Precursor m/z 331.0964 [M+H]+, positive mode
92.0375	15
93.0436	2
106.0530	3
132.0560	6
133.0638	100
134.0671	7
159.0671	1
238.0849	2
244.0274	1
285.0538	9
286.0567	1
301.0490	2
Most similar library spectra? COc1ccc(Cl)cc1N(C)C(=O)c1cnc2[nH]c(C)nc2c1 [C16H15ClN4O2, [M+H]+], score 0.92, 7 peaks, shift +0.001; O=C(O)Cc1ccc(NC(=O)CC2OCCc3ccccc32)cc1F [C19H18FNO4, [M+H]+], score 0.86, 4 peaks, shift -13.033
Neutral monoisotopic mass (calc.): 330.0884
Which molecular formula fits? C16H15ClN4O2
Which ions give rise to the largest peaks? 285.0538 C14H10ClN4O+; 132.0560 C7H6N3+
Identify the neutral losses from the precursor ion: C2H6O (ethanol) to 285.0538
Deduced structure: c1cc(Cl)c(OCC)c(NC(=O)c2cnc3[nH]c(C)nc3c2)c1
MS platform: Bruker timsTOF Pro 2
CE: 60 eV
CCS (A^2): 177.5
